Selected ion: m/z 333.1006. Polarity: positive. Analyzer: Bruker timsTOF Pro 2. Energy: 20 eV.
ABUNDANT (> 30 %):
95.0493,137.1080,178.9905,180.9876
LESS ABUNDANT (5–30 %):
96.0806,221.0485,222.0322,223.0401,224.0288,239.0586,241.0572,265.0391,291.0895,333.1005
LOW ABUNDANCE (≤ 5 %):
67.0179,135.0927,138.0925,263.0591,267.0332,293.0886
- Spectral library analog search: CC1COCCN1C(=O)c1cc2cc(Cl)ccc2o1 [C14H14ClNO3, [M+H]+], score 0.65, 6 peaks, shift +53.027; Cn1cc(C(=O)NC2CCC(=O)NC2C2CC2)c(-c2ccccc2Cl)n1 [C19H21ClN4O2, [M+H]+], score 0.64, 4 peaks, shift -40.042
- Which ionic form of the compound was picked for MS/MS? [M+H]+
- Which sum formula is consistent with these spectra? C17H17ClN2O3
- Deduced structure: O=C1CC2(CCC2)N(C(=O)c2ccc(Cl)c3occc23)CCN1
